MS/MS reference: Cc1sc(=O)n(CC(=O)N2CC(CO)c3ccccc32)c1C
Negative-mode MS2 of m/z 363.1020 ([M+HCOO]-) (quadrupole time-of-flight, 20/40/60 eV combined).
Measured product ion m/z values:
287.0853	100	C15H15N2O2S-
168.0125	33	C7H6NO2S-
108.0451	20
317.0949	13	C16H17N2O3S-
186.0233	9
85.0116	5
140.0143	4
140.0180	4	C6H6NOS-
